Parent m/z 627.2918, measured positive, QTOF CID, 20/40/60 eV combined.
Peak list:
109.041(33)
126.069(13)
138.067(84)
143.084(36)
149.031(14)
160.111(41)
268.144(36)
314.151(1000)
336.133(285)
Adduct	[2M+H]+
Formula	C17H19N3O3
Smiles	N1(C(=O)c2cc(C)[nH]n2)CCC(C(=O)O)(c2ccccc2)CC1
